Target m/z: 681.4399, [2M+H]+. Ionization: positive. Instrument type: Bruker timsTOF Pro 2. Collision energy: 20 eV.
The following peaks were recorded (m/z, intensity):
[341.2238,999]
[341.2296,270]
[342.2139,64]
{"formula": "C21H28N2O2", "fragments": "341.2238 C21H29N2O2+"}
